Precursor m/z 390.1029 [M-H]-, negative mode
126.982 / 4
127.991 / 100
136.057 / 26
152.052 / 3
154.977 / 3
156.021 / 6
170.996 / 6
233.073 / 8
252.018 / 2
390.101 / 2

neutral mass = 391.1099
formula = C19H19ClFN3O3
fragments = 233.073 C12H10FN2O2-; 170.996 C6H4ClN2O2-; 152.052 C8H7FNO-; 136.057 C8H7FN-; 127.991 C5H3ClNO-
rdbe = 11
smiles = CCOc1ncc(C(=O)NC2CCN(Cc3ccc(F)cc3)C2=O)cc1Cl
name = 5-chloro-6-ethoxy-N-{1-[(4-fluorophenyl)methyl]-2-oxopyrrolidin-3-yl}pyridine-3-carboxamide
instrument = Bruker timsTOF Pro 2
collision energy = 40 eV
ccs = 196.7
